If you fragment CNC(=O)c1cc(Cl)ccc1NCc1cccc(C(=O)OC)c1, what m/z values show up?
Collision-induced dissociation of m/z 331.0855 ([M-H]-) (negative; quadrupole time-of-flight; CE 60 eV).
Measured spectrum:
[76.032,0.66]  [92.051,0.18]  [93.033,0.10]  [111.000,1.00]  [120.023,0.34]  [126.012,0.07]  [135.042,0.09]  [135.996,0.15]  [164.052,0.12]  [168.083,0.09]  [179.076,0.06]  [198.022,0.18]  [198.026,0.07]  [205.052,0.09]  [206.057,0.06]  [207.073,0.07]  [212.025,0.13]  [213.034,0.07]  [214.044,0.24]  [242.038,0.19]
CCS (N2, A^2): 181.4
